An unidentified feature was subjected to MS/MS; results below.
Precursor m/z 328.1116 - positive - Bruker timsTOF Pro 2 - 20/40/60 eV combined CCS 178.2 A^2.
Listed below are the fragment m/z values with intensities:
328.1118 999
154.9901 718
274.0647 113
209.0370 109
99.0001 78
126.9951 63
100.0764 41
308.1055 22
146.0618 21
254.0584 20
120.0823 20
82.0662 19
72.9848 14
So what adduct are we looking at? [M+H]+
Best-fit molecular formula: C16H19ClFNO3
Structure, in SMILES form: C1CN(C(=O)c2ccc(OC3CCC3)cc2Cl)CC1(F)CO
Putative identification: [1-(2-chloro-4-cyclobutoxybenzoyl)-3-fluoropyrrolidin-3-yl]methanol
